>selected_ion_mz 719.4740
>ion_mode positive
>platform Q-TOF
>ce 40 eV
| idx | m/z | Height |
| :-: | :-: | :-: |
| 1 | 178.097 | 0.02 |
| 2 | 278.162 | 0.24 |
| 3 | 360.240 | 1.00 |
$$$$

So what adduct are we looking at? [2M+H]+. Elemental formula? C19H29N5O2. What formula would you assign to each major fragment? 360.240 C19H30N5O2+; 278.162 C13H20N5O2+. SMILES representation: O=C1NCCCN1C1CCN(c2cncc(OC3CCCCC3)n2)CC1.
